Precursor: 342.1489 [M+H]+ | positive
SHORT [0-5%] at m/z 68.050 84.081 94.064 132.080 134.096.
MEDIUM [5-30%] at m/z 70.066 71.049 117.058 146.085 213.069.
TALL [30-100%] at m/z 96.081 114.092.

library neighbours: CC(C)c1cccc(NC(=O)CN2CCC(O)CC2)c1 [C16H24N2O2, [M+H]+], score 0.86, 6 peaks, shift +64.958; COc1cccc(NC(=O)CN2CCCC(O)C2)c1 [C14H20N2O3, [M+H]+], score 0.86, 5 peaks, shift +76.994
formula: C15H23N3O4S
precursor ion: C15H24N3O4S+
diagnostic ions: 84.081 = tetrahydropyridinium (piperidine type)
groups: amide; alcohol; tertiary amine; sulfonamide; benzene ring; piperidine
smiles: Cc1cc(S(N)(=O)=O)cc(NC(=O)CN2CCC(O)CC2)c1C
instrument: Bruker timsTOF Pro 2
collision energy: 60 eV
ccs: 186.9
